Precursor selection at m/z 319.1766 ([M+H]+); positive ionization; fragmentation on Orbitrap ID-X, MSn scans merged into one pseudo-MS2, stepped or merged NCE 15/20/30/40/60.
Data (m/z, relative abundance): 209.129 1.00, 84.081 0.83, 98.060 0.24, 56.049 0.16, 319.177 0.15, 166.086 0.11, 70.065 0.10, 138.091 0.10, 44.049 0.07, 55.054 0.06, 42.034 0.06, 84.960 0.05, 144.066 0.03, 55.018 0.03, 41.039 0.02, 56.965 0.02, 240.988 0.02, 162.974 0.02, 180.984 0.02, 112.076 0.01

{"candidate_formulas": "C16H22N4O3 (+0.4 ppm), C11H25F3N4OS (-2.5 ppm), C12H26F3N2O2P (+2.9 ppm), C15H26O7 (+4.6 ppm); 14 CHNOPSFCl formulas within 5 ppm", "formula": "C16H22N4O3", "fragments": "209.129 C11H17N2O2+; 166.086 C9H12NO2+; 98.060 C5H8NO+; 84.081 C5H10N+; 56.049 C3H6N+", "diagnostic_ions": "84.081 = tetrahydropyridinium (piperidine type), 70.065 = pyrrolinium (proline/pyrrolidine immonium)", "groups": "amide, lactam, piperidine", "smiles": "Cc1ccc(OC2CCCN(C(=O)C3CC(=O)N(C)C3)C2)nn1"}
